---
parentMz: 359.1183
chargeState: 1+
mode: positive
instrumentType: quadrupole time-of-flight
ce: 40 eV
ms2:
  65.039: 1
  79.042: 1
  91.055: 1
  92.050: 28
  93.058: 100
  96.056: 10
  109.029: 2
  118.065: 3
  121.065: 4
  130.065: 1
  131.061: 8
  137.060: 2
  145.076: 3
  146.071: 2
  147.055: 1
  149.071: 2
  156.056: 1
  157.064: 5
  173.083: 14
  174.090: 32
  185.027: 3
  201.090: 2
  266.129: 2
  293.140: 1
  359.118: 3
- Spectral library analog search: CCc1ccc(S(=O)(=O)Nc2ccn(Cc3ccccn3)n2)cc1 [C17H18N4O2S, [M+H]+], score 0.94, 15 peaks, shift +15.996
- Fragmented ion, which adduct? [M+H]+
- Which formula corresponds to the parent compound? C17H18N4O3S
- Proposed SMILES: c1(NS(=O)(=O)c2ccc(OCC)cc2)ccn(Cc2ccccn2)n1
